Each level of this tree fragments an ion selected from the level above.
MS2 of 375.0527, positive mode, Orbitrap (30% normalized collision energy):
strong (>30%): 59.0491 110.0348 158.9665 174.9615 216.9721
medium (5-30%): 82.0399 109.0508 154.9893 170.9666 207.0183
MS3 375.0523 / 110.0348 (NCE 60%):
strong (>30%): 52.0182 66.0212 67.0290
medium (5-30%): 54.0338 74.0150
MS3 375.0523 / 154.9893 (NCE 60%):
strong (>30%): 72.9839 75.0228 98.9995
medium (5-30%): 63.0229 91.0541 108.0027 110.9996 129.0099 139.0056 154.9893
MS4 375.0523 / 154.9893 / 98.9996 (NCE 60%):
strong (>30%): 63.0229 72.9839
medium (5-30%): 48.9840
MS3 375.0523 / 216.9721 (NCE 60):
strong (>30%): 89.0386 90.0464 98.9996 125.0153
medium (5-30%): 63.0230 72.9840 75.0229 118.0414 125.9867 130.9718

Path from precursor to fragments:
C13H16ClN4O5S+, minus C9H12ClNO4S gives C4H4N3O+
C13H16ClN4O5S+, minus C5H10N4O2 gives C8H6ClO3S+
1. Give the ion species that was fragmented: [M+H]+
2. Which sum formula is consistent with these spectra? C13H15ClN4O5S
3. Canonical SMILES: COCCOc1ccc(Cl)cc1S(=O)(=O)NC(=O)c1cnnn1C
